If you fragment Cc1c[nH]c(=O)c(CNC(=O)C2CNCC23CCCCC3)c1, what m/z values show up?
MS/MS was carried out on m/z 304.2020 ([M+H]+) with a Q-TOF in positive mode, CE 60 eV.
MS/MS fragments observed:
67.054[2]
77.039[4]
78.034[3]
79.055[4]
81.070[4]
91.055[9]
92.050[6]
93.065[9]
94.066[54]
95.086[29]
109.102[10]
112.113[5]
122.061[100]
138.128[11]
166.123[5]
Collision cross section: 177.2
